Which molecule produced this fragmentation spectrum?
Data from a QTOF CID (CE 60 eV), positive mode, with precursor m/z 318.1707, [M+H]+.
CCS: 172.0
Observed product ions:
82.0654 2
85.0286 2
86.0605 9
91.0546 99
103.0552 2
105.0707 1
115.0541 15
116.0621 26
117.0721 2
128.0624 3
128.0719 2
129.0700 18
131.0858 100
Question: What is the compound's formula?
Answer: C18H23NO4
Question: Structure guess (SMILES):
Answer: O=C(O)CC1CN(C(=O)CC2CCCc3ccccc32)CCO1
